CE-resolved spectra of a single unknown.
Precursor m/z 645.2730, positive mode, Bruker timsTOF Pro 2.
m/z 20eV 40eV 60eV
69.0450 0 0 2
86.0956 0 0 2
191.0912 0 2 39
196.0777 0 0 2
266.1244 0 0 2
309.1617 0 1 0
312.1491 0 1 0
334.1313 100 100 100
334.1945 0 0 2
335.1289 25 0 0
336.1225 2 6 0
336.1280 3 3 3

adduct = [2M+Na]+
fragments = 191.0912 C7H12N4NaO+
formula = C13H21N5O2S
smiles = Cn1cnnc1C1CN(C(=O)NCC2CCCS2)CCO1
